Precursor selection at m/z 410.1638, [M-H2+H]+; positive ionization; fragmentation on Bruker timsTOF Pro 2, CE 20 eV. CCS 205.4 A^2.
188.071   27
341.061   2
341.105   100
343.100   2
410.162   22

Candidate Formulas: C13H26F5N5O2S (-1.4 ppm), C23H26ClN3O2 (+2.0 ppm), C18H31F2NO3S2 (+2.0 ppm), C15H30ClN5O4S (+3.6 ppm), C16H31ClN3O5P (+7.8 ppm); 111 CHNOPSFCl formulas within 10 ppm
Formula: C23H26ClN3O2
Rdbe: 12
Smiles: C1CCN(C(CNC(=O)c2ccc3c(c2)NC(=O)C3(C)C)c2ccccc2Cl)C1
Name: N-[2-(2-chlorophenyl)-2-(pyrrolidin-1-yl)ethyl]-3,3-dimethyl-2-oxo-2,3-dihydro-1H-indole-6-carboxamide
